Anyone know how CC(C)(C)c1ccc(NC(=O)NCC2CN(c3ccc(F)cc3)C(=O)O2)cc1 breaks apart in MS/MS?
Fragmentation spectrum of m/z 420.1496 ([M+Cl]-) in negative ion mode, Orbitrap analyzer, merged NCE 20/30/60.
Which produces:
41.998; 16% CNO-
110.041; 25% C6H5FN-
148.112; 21% C10H14N-
209.072; 26%
340.182; 58% C20H23FN3O-
420.149; 100%
